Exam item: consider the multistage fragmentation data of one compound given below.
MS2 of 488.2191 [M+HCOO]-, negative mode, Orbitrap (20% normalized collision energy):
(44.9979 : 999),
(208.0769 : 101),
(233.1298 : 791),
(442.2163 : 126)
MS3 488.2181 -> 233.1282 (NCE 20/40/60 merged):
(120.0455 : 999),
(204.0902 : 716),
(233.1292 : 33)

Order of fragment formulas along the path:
C28H30N3O5- -(C15H13NO3)-> C13H17N2O2-
1. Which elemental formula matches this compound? C27H29N3O3
2. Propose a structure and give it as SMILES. CCOc1ccc(N2CC(CNC(=O)NC(c3ccccc3)c3ccccc3)CC2=O)cc1
